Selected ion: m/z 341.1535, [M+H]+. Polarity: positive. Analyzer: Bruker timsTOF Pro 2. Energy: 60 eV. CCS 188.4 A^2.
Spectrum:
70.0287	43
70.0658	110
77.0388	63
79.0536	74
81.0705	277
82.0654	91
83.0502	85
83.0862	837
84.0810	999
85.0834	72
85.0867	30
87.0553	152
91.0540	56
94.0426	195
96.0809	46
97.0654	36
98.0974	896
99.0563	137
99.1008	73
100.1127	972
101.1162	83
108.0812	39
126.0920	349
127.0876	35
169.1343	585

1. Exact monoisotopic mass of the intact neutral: 340.1457
2. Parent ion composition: C16H25N2O4S+
3. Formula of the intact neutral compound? C16H24N2O4S
4. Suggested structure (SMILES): CC1CCCN(C(=O)NCCOc2ccc(S(C)(=O)=O)cc2)C1
5. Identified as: N-[2-(4-methanesulfonylphenoxy)ethyl]-3-methylpiperidine-1-carboxamide
